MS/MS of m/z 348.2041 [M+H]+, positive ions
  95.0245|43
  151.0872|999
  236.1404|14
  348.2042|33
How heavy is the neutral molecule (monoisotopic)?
347.1957
Which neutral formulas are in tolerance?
C9H27ClFN9O2 (+2.3 ppm), C17H25N5O3 (+3.1 ppm), C12H26ClN9O (+5.6 ppm); 24 CHNOPSFCl formulas within 10 ppm
Give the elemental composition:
C17H25N5O3
Key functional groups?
amide, morpholine, pyrazole
Tentative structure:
CC(C)Cn1cc(C(=O)N2CCOCC2c2nnc(C(C)C)o2)cn1
Instrument:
Bruker timsTOF Pro 2
Collision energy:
20 eV
CCS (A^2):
188.6
